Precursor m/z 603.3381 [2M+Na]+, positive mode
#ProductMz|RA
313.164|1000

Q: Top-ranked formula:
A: C15H22N4O2
Q: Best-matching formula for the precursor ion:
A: C30H44N8NaO4+
Q: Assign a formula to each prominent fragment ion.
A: 313.164 C15H22N4NaO2+
Q: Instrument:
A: Bruker timsTOF Pro 2
Q: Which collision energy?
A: stepped 20/40/60 eV
Q: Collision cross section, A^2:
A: 248.5
